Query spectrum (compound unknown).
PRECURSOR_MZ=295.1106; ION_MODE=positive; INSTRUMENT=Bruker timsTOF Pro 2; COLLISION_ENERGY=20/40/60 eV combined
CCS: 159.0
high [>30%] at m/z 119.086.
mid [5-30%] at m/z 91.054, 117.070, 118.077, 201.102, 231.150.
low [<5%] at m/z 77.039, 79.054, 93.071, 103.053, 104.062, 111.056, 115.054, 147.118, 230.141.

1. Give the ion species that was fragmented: [M+H]+
2. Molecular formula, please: C14H18N2O3S
3. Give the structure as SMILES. Cc1ccc(C)c(CS(=O)(=O)C(C)c2nnc(C)o2)c1
